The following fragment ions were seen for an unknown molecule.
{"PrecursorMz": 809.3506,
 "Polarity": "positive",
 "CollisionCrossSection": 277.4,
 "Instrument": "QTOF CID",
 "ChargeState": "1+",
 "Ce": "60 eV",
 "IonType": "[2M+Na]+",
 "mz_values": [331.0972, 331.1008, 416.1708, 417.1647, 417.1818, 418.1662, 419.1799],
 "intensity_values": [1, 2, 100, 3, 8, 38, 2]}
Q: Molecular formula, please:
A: C20H28ClN3O3
Q: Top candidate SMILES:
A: CC(=O)N1CCCC(C(=O)NCC(c2ccccc2Cl)N2CCOCC2)C1
